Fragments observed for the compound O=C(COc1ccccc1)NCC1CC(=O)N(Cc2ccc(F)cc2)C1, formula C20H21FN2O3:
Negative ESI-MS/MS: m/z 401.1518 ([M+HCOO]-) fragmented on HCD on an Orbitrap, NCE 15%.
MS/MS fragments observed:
355.146|69% [C20H20FN2O3-] 297.141|6% [C18H18FN2O-] 44.998|100%
